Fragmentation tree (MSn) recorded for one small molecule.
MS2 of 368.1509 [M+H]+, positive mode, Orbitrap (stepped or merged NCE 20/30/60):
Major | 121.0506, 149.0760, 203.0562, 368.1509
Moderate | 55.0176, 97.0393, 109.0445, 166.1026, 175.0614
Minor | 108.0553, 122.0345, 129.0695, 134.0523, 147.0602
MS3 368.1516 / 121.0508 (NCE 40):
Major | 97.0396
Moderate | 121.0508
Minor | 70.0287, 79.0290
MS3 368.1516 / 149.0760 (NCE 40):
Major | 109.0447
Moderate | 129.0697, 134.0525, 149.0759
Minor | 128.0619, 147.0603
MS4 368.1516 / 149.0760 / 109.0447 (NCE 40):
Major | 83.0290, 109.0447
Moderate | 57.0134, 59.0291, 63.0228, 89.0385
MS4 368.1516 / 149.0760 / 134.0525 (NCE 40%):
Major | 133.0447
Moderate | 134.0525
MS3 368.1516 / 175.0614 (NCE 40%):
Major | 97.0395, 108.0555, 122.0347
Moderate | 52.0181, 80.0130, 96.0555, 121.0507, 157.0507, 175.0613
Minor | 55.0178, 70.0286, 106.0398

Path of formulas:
C19H19FN5O2+, minus C14H14FNO2 gives C5H5N4+
C19H19FN5O2+, minus C9H9N5O2 gives C10H10F+, minus C3H4 gives C7H6F+
C19H19FN5O2+, minus C9H9N5O2 gives C10H10F+, minus CH3 gives C9H7F+
C19H19FN5O2+, minus C11H12FNO gives C8H7N4O+
1. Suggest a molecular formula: C19H18FN5O2
2. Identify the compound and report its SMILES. O=C(CCc1nc(-c2ncccn2)no1)N1CCCC1c1cccc(F)c1
